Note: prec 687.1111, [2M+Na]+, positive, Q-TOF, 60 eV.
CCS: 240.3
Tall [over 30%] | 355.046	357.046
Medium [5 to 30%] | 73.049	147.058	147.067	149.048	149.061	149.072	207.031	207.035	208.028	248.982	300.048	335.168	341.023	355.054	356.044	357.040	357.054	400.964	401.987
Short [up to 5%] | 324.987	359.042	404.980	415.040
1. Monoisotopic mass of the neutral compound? 332.0598
2. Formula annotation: C13H17ClN2O4S
3. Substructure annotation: amide; methoxy; sulfonamide; benzene ring; piperazine; aryl chloride
4. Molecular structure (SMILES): COc1ccc(Cl)cc1S(=O)(=O)N1CCN(C(C)=O)CC1
